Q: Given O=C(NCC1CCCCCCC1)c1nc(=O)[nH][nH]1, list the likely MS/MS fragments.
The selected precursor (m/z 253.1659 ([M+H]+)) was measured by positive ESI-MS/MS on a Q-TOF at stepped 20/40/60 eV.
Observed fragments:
69.0699/80
83.0846/47
84.0195/62
112.0147/1000
129.0415/852
253.1663/929
